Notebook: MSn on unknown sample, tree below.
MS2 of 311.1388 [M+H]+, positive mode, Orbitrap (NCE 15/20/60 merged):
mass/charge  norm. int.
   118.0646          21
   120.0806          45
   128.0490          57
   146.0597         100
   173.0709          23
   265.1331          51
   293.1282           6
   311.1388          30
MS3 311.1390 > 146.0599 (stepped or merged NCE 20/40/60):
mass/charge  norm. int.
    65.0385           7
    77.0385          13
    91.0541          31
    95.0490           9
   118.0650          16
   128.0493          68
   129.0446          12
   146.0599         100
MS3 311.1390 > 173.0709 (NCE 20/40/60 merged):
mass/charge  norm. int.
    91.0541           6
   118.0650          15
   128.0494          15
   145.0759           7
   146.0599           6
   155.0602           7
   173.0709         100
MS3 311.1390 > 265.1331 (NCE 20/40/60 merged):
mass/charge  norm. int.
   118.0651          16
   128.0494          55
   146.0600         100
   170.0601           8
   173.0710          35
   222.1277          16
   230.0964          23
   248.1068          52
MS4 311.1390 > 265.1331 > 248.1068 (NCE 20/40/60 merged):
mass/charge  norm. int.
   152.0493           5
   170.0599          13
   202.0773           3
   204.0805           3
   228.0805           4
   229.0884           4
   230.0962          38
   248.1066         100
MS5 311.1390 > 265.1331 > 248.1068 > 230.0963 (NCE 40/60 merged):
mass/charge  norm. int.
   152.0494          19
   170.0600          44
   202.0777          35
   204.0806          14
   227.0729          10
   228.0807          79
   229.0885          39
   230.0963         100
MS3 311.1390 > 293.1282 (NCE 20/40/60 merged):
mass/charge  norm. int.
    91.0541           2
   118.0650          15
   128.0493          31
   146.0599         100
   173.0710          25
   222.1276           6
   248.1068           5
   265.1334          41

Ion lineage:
C18H19N2O3+ -(C9H11NO2)-> C9H8NO+
C18H19N2O3+ -(C8H10O2)-> C10H9N2O+
C18H19N2O3+ -(CH2O2)-> C17H17N2O+ -(H3N)-> C17H14NO+ -(H2O)-> C17H12N+
C18H19N2O3+ -(H2O)-> C18H17N2O2+
Formula	C18H18N2O3
Smiles	O=C(O)C(Cc1ccccc1)NC(=O)N1CCc2ccccc21
